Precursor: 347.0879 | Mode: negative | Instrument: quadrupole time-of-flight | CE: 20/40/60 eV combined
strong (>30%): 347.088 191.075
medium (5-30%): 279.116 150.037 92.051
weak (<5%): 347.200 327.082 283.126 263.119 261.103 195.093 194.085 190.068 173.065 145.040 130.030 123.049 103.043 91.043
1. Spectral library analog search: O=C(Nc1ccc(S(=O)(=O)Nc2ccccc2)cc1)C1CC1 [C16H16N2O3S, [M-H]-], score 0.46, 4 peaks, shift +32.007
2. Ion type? [M-H]-
3. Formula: C17H17FN2O3S
4. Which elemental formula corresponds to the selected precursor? C17H16FN2O3S-
5. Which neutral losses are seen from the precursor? FH (hydrogen fluoride) to 327.082
6. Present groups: amide; aniline nitrogen; sulfonamide; benzene ring; aryl fluoride
7. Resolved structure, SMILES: c1ccccc1NS(=O)(=O)c1cc(NC(=O)C2CC2)c(C)cc1F
